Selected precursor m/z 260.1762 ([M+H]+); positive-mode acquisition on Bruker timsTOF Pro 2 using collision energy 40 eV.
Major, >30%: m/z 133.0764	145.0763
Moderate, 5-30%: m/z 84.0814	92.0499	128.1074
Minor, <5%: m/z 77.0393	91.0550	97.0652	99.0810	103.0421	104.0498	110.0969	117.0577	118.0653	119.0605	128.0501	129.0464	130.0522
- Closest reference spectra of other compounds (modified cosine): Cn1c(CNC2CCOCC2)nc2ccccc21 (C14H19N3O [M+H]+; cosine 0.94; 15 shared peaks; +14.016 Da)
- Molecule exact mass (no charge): 259.1685
- Candidate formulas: C15H21N3O (+1.8 ppm), C12H22FN3O2 (-2.6 ppm), C13H26NO2P (-4.6 ppm), C10H21F4N3 (+6.8 ppm), C8H18FN9 (+7.7 ppm); 6 CHNOPSFCl formulas within 10 ppm
- Chemical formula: C15H21N3O
- Precursor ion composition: C15H22N3O+
- Assign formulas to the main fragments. 145.0763 C9H9N2+; 133.0764 C8H9N2+; 92.0499 C6H6N+
- How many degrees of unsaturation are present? 7
- Translate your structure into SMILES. CC(NCc1nc2ccccc2n1C)C1CCCO1
